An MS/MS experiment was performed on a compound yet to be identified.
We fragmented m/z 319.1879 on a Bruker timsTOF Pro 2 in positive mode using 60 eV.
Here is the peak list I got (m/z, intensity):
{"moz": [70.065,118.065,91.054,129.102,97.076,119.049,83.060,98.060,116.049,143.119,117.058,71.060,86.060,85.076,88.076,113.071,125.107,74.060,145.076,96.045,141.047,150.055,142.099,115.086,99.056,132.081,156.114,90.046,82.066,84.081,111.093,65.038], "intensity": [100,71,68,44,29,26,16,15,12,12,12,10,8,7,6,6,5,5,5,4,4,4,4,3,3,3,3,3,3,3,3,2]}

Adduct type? [M+H]+. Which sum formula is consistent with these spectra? C15H22N6O2. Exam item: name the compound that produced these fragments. N-[2-hydroxy-3-(methylamino)propyl]-N-methyl-2-[5-(4-methylphenyl)-2H-1,2,3,4-tetrazol-2-yl]acetamide. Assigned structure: CNCC(O)CN(C)C(=O)Cn1nnc(-c2ccc(C)cc2)n1.
